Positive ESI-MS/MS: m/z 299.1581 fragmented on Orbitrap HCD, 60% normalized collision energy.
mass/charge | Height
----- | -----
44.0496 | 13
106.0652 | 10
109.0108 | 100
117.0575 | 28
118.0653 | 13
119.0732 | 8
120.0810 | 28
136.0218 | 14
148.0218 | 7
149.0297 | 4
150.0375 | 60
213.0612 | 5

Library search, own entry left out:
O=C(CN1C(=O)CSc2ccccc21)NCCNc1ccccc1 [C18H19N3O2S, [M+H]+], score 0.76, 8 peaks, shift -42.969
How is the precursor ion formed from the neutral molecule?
[M+H]+
What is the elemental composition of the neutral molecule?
C18H22N2S
Top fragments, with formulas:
150.0375 C8H8NS+; 120.0810 C8H10N+; 109.0108 C6H5S+
Molecule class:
Organoheterocyclic compounds > Diazinanes > Piperazines
Resolved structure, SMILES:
Cc1ccc(Sc2ccccc2N2CCNCC2)c(C)c1
Which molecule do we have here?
Vortioxetine
